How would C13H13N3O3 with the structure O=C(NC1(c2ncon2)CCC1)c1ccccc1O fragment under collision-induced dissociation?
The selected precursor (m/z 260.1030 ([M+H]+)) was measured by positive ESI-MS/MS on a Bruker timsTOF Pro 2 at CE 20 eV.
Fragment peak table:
70.0652 <0.04> (C4H8N+)
121.0288 <1.00> (C7H5O2+)
123.0558 <0.04> (C6H7N2O+)
140.0826 <0.20> (C6H10N3O+)
205.0659 <0.05>
260.1037 <0.03> (C13H14N3O3+)
